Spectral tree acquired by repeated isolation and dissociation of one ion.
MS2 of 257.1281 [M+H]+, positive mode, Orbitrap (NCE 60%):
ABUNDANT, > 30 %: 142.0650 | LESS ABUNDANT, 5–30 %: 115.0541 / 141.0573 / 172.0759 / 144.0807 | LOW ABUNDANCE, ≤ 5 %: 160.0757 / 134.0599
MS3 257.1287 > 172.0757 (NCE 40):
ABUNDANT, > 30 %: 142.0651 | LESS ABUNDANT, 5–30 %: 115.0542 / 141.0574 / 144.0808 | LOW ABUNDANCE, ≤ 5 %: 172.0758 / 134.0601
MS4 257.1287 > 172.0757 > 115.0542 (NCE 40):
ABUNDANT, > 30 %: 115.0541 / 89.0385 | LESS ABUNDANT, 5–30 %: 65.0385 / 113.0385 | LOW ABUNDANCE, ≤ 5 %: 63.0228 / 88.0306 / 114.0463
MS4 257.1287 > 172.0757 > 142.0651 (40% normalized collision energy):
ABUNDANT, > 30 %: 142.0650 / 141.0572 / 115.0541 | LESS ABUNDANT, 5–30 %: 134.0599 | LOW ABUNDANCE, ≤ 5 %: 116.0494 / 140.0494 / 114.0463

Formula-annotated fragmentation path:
C15H17N2O2+ -(C4H7NO)-> C11H10NO+ -(C2H3NO)-> C9H7+
C15H17N2O2+ -(C4H7NO)-> C11H10NO+ -(CH2O)-> C10H8N+
formula: C15H16N2O2
smiles: COc1ccc2cccnc2c1CNC(=O)C1CC1
